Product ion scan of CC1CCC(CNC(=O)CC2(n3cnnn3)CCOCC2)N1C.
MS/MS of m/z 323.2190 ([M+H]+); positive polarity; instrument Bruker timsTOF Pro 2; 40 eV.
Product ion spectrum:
[mass=112.113, height=100.0 C7H14N+; mass=155.119, height=22.2 C8H15N2O+; mass=99.056, height=12.3 C4H7N2O+; mass=223.181, height=11.5 C13H23N2O+; mass=253.192, height=9.9 C14H25N2O2+; mass=98.097, height=8.5 C6H12N+; mass=81.070, height=4.4 C6H9+; mass=125.060, height=4.0 C7H9O2+]
CCS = 172.2
